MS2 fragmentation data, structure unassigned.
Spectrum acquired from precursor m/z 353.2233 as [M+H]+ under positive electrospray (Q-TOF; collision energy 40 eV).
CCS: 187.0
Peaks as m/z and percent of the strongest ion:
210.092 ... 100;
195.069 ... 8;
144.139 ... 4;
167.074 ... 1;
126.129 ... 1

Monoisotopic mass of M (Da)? 352.2151. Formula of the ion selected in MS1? C22H29N2O2+. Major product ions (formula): 210.092 C14H12NO+, 195.069 C13H9NO+, 144.139 C8H18NO+. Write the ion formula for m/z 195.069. C13H9NO+. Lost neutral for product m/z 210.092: C8H17NO. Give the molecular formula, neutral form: C22H28N2O2. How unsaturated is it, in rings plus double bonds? 10. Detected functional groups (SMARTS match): amide, alcohol, aniline nitrogen, benzene ring, pyrrolidine. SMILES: CCCC1(CO)CCN(C(=O)c2ccccc2Nc2ccc(C)cc2)C1.
